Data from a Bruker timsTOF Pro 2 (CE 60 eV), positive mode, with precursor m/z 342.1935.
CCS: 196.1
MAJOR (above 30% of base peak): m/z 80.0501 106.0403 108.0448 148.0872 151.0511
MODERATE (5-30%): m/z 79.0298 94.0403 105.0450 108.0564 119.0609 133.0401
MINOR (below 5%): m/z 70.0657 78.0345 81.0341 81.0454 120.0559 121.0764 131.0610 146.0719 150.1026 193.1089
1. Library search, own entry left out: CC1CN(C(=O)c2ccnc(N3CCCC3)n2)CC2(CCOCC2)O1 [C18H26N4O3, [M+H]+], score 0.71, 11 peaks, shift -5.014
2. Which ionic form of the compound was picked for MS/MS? [M+H]+
3. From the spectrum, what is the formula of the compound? C18H23N5O2
4. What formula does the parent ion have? C18H24N5O2+
5. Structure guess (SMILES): CCCOc1ccc(CNC(=O)c2ccnc(N3CCCC3)n2)cn1
